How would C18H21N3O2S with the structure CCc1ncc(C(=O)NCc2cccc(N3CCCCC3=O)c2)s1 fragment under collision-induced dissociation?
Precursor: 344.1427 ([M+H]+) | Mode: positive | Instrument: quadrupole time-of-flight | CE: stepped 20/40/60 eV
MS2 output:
strong (>30%): 188.1080 [C12H14NO+]
medium (5-30%): 344.1431 [C18H22N3O2S+] 160.1131 [C11H14N+] 133.0896 [C9H11N+] 112.0225 [C5H6NS+]
weak (<5%): 132.0816 [C9H10N+] 140.0173 [C6H6NOS+] 118.0661 [C8H8N+] 187.1000 [C12H13NO+] 117.0607
Ion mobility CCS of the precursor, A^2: 177.2
